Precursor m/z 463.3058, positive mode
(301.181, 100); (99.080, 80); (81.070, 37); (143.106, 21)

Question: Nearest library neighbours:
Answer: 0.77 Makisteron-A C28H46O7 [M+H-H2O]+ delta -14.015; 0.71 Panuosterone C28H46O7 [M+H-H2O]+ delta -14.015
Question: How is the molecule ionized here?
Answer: [M+H-H2O]+
Question: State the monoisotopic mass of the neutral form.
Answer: 480.3087
Question: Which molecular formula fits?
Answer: C27H44O7
Question: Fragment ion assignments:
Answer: 301.181 C19H25O3+, 99.080 C6H11O+, 81.070 C6H9+
Question: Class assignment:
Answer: Steroids and steroid derivatives / Bile acids, alcohols and derivatives
Question: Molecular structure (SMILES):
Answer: CC(C)(O)CCC(O)C(C)(O)C1CCC2(O)C3=CC(=O)C4CC(O)C(O)CC4(C)C3CCC12C
Question: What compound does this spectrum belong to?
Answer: 20-HYDROXYECDYSONE
Question: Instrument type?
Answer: Orbitrap ID-X
Question: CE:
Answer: NCE 30%
